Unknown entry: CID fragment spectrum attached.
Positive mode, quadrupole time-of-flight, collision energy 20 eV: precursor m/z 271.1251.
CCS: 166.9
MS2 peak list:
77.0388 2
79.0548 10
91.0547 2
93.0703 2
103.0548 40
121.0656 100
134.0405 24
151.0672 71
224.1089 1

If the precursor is [M+H]+, then M = 271.1251 - 1.0073 = 270.1178 Da.
Accurate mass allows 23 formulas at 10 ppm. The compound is C16H15FN2O (+3.6 ppm, 10 rings plus double bonds).
Taking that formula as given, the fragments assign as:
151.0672 C8H8FN2+, loss of C8H8O
134.0405 C8H5FN+, loss of C8H11NO
121.0656 C8H9O+, loss of C8H7FN2
103.0548 C8H7+, loss of C8H9FN2O
79.0548 C6H7+, loss of C10H9FN2O
Answer: C16H15FN2O, N#Cc1cc(CNC(CO)c2ccccc2)ccc1F
